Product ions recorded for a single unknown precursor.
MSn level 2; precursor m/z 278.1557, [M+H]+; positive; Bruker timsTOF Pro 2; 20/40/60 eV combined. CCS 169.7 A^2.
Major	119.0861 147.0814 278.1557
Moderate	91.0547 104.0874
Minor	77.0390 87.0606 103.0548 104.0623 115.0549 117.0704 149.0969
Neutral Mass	277.1478
Precursor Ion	C16H21FNO2+
Diagnostic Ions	91.0547 = benzyl/tropylium
Formula	C16H20FNO2
Smiles	c1(C)cc2c(cc1C)C(C(=O)NC1CC(C)(F)C1)CO2
